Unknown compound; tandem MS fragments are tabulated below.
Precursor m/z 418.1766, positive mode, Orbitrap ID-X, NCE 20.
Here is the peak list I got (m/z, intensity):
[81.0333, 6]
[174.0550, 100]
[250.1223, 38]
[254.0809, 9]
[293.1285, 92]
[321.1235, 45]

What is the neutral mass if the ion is [M+H]+? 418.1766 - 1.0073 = 417.1693 Da.
67 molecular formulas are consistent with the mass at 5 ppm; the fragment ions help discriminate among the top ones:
C16H25ClFN7O3 +0.4 ppm, 97%
C17H23N9O2S -0.5 ppm, 100%
C24H23N3O4 +1.1 ppm, 100%
C14H21F2N9O4 +2.1 ppm, 100%
C16H27N5O6S +2.7 ppm, 97%
Parsimony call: C24H23N3O4 (+1.1 ppm, RDBE 15) beats C17H23N9O2S, which covers the fragments equally but needs more heteroatom kinds.
Breaking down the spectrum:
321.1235 C19H17N2O3+, loss of C5H7NO
293.1285 C18H17N2O2+, loss of C6H7NO2
254.0809 C15H12NO3+, loss of C9H12N2O
174.0550 C10H8NO2+, loss of C14H16N2O2
81.0333 C5H5O+, loss of C19H19N3O3
Substructure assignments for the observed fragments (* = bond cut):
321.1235 *C(=O)C(Cc1ccccc1)NC(=O)c1cc2ccc(OC)cc2[nH]1
293.1285 *C(Cc1ccccc1)NC(=O)c1cc2ccc(OC)cc2[nH]1
174.0550 *C(=O)c1cc2ccc(OC)cc2[nH]1
81.0333 *Cc1ccco1
We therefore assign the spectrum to c1coc(CNC(=O)C(Cc2ccccc2)NC(=O)c2cc3ccc(OC)cc3[nH]2)c1, a compound of formula C24H23N3O4.
